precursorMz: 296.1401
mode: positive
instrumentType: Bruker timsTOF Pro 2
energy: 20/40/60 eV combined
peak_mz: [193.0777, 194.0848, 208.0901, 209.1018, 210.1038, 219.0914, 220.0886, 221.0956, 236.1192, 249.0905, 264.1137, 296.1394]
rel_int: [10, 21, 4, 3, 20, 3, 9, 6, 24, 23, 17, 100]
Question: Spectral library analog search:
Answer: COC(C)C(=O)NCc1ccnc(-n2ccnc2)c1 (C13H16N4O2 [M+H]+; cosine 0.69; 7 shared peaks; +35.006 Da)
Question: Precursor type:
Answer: [M+H]+
Question: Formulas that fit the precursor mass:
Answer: C9H19ClFN7O (+1.6 ppm), C8H19FN7O2P (+2.2 ppm), C17H17N3O2 (+2.5 ppm), C14H21N3O2S (-8.9 ppm); 23 CHNOPSFCl formulas within 10 ppm
Question: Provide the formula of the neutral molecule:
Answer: C17H17N3O2
Question: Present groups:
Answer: amide, methoxy, benzene ring, pyrazole
Question: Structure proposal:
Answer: COC(C)C(=O)Nc1ccc(-n2ncc3ccccc32)cc1
